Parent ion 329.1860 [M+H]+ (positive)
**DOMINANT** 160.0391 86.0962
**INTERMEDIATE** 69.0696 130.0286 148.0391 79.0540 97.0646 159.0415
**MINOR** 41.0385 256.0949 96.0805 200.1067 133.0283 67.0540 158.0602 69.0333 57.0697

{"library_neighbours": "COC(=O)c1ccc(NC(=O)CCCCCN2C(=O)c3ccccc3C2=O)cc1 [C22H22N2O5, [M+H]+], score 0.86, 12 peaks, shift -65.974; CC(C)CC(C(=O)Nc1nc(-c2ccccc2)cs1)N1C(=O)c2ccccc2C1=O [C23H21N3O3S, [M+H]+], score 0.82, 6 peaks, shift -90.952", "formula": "C19H24N2O3", "fragments": "160.0391 C9H6NO2+; 86.0962 C5H12N+; 69.0696 C5H9+", "smiles": "C(CCCC(=O)NC1CCCC1)CN1C(=O)c2ccccc2C1=O", "instrument": "Orbitrap ID-X", "collision_energy": "NCE 60%"}
